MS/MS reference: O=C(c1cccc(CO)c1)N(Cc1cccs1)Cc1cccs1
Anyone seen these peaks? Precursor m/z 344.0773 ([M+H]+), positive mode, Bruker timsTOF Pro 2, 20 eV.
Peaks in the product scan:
ms2 = [(97.0111,100),(134.0601,10),(135.0444,37),(146.0601,3),(164.0708,4),(260.0744,4)]
CCS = 260.5
